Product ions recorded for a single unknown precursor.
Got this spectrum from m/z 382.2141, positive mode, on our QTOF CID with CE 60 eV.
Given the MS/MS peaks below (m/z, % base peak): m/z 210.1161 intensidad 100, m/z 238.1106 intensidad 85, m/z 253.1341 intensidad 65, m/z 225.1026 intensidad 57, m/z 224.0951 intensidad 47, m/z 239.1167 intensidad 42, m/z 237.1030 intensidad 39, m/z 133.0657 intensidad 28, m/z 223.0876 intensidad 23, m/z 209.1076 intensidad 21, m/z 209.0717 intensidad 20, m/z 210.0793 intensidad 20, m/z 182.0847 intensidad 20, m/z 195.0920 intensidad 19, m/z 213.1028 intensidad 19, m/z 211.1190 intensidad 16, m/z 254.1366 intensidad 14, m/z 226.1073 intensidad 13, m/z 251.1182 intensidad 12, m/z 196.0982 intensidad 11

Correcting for [M+H]+, the parent compound comes out at 382.2141 - 1.0073 = 381.2068 Da.
51 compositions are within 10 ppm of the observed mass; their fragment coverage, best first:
C22H27N3O3 +4.1 ppm, 87%
C18H31F3NO2P +6.2 ppm, 84%
C19H29ClFN5 -7.2 ppm, 79%
Since C22H27N3O3 explains more fragment intensity than any rival, it was chosen (+4.1 ppm, RDBE 11).
Explaining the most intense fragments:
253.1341 C16H17N2O+, loss of C6H11NO2
238.1106 C15H14N2O+, loss of C7H14NO2
237.1030 C15H13N2O+, loss of C7H15NO2
225.1026 C14H13N2O+, loss of C8H15NO2
224.0951 C14H12N2O+, loss of C8H16NO2
210.1161 C14H14N2+, loss of C8H14NO3
133.0657 C9H9O+, loss of C13H19N3O2
Annotation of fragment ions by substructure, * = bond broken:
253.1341 *CCC(CC*)c1nccc(-c2ccc(OC)cc2)n1
Record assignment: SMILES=COc1ccc(-c2ccnc(C3CCN(C(=O)C(OC)C4CC4)CC3)n2)cc1; formula=C22H27N3O3
